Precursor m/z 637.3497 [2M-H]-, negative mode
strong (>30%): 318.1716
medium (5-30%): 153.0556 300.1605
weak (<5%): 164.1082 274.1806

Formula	C18H25NO4
Smiles	CCC(C)Oc1cccc(NC(=O)C2CCCCC2C(=O)O)c1
Instrument	Bruker timsTOF Pro 2
Collision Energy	40 eV
Ccs	247.4
